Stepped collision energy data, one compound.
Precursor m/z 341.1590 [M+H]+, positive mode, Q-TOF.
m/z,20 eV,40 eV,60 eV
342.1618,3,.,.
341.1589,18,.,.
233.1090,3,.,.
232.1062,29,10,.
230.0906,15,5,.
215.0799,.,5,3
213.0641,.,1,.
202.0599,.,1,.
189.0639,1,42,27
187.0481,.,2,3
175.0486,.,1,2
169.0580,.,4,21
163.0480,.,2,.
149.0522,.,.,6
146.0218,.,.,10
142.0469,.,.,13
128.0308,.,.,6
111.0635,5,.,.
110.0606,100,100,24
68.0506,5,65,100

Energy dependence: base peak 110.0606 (C6H8NO+) at low CE -> 68.0506 (C4H6N+) at high CE.
- Formula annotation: C16H19F3N4O
- Molecular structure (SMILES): Cc1noc(C)c1CN1CCN(c2cccc(C(F)(F)F)n2)CC1
- Which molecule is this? 1-[(3,5-dimethyl-1,2-oxazol-4-yl)methyl]-4-[6-(trifluoromethyl)pyridin-2-yl]piperazine
